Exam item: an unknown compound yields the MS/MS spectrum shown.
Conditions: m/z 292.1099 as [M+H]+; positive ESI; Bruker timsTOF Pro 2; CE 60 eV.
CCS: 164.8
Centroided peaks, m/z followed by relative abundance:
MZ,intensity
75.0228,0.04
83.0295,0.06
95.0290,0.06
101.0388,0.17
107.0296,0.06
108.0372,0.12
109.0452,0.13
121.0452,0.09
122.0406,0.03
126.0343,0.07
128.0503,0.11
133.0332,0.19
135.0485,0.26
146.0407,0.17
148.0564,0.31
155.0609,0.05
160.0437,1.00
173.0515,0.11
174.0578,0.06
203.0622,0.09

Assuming [M+H]+, what neutral mass results? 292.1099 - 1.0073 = 291.1026 Da.
Elemental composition C14H14FN3O3 (+2.4 ppm, RDBE 9), picked from 36 formulas within 10 ppm.
Sub-formulas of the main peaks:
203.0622 C11H8FN2O+, loss of C3H7NO2
173.0515 C10H6FN2+, loss of C4H9NO3
160.0437 C9H5FN2+, loss of C5H10NO3
146.0407 C9H5FN+, loss of C5H10N2O3
109.0452 C7H6F+, loss of C7H9N3O3; fluorobenzyl
108.0372 C7H5F+, loss of C7H10N3O3
95.0290 C6H4F+, loss of C8H11N3O3
Annotation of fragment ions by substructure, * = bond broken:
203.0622 *C(=O)c1ccn(-c2ccc(F)cc2C)n1
173.0515 *c1ccn(-c2ccc(F)cc2C)n1
160.0437 *c1ccn(-c2ccc(F)cc2*)n1
109.0452 *c1ccc(F)cc1C
The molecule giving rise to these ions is Cc1cc(F)ccc1-n1ccc(C(=O)N(C)CC(=O)O)n1 (C14H14FN3O3).
